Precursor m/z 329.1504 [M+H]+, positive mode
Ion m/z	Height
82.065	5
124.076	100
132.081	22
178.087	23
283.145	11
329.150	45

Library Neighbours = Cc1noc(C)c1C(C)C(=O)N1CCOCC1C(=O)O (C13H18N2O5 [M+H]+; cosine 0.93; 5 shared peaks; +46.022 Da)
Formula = C18H20N2O4
Rdbe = 10
Groups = carboxylic acid, amide, benzene ring
Smiles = Cc1noc(C)c1C(C)C(=O)N1CCC(C(=O)O)c2ccccc21
Name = 1-[2-(3,5-dimethyl-1,2-oxazol-4-yl)propanoyl]-1,2,3,4-tetrahydroquinoline-4-carboxylic acid
Instrument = Bruker timsTOF Pro 2
Collision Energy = 20 eV
Ccs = 175.0
